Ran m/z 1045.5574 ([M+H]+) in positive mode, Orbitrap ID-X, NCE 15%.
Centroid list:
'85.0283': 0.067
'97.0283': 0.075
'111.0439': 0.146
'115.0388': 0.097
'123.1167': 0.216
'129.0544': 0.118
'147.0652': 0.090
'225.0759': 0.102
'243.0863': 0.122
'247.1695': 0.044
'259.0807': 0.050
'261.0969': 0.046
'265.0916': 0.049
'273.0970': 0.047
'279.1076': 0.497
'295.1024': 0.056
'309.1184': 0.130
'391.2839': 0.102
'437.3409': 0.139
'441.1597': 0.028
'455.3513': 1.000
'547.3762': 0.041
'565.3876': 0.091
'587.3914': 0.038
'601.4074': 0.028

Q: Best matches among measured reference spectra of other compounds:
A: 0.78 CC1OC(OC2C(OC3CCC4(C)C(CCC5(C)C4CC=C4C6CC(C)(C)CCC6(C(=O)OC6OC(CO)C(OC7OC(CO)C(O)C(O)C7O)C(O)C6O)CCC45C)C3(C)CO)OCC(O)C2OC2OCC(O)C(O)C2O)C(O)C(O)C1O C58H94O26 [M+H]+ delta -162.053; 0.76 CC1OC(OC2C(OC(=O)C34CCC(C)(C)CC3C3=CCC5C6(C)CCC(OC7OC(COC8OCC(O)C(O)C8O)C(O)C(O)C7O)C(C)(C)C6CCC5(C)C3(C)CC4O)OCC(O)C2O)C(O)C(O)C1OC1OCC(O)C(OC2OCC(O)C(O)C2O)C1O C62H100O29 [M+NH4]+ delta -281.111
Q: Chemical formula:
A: C52H84O21
Q: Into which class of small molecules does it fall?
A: Lipids and lipid-like molecules > Prenol lipids
Q: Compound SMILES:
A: CC(C)=CC1CC(C)(O)C2C3CCC4C5(C)CCC(OC6OCC(O)C(OC7OC(CO)C(O)C(O)C7OC7OCC(O)C(O)C7O)C6OC6OC(C)C(O)C(O)C6O)C(C)(C)C5CCC4(C)C34COC2(C4)O1
Q: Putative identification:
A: Jujuboside B
Q: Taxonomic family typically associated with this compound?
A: Rhamnaceae
